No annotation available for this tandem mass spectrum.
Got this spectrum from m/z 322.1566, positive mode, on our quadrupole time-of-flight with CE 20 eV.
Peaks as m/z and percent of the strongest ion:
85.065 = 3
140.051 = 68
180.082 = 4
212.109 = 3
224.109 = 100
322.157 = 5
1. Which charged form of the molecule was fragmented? [M+H]+
2. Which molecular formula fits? C16H20FN3O3
3. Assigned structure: CCc1noc(CNc2cc(F)ccc2OCC2CCCO2)n1
